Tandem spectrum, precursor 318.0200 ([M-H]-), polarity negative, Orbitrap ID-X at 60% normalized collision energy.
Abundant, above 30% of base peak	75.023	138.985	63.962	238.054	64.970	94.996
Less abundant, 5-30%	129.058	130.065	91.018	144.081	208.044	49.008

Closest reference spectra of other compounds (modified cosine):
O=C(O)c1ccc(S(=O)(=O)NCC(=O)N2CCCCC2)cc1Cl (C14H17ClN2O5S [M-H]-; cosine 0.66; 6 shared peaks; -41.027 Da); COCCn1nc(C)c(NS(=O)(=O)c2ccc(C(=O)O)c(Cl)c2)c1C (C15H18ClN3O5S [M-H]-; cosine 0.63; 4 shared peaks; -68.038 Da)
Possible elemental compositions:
C13H6F5NO3 (+1.5 ppm), C10H11Cl2F4N3 (+2.1 ppm), C12H14ClNO5S (-2.6 ppm), C8H8Cl2FN9 (+2.8 ppm); 37 CHNOPSFCl formulas within 5 ppm
Formula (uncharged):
C12H14ClNO5S
Any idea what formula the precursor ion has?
C12H13ClNO5S-
Present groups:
carboxylic acid, sulfonamide, benzene ring, aryl chloride
Deduced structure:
O=C(O)c1ccc(S(=O)(=O)NCC2(C)COC2)cc1Cl
Name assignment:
2-chloro-4-{[(3-methyloxetan-3-yl)methyl]sulfamoyl}benzoic acid
